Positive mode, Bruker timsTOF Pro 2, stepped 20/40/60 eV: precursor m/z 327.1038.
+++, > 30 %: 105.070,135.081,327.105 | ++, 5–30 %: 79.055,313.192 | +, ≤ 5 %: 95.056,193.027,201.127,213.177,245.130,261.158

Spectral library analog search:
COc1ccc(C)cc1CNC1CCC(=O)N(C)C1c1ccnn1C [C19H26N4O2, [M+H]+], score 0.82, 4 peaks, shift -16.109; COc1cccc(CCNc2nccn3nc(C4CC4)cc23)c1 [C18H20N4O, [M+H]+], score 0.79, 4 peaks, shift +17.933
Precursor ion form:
[M+Na]+
Monoisotopic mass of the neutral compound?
304.1133
Give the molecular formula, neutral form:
C17H20O3S
Assign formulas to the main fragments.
135.081 C9H11O+; 105.070 C8H9+; 79.055 C6H7+
SMILES:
COc1ccc(C)cc1CS(=O)(=O)CCc1ccccc1
